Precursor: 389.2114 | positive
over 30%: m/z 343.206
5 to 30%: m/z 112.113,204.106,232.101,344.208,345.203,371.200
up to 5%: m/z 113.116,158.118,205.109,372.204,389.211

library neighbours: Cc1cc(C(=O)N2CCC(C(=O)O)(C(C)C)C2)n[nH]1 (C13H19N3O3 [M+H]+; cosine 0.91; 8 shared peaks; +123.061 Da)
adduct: [M+H]+
candidate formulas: C23H29FO4 (-2.2 ppm), C18H32N2O5S (+2.4 ppm), C15H31ClF2N4O3 (-3.0 ppm), C12H33N6O4PS (+5.1 ppm); 76 CHNOPSFCl formulas within 10 ppm
formula: C18H32N2O5S
rdbe: 4
smiles: CCCCS(=O)(=O)N1CCC(C(=O)NC2(C(=O)O)CCC(C)CC2)CC1
instrument: Bruker timsTOF Pro 2
collision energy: 20 eV
ccs: 189.4
